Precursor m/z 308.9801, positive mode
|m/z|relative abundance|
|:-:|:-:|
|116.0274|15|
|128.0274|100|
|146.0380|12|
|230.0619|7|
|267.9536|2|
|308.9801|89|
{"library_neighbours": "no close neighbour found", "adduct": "[M+H]+", "neutral_mass": "307.9731", "formula": "C11H9BrN4S", "class": "Thioethers / Aryl thioethers", "smiles": "Cc1nnc2n1N=C(c1ccc(Br)cc1)CS2", "instrument": "Orbitrap ID-X", "collision_energy": "20% (normalized)"}
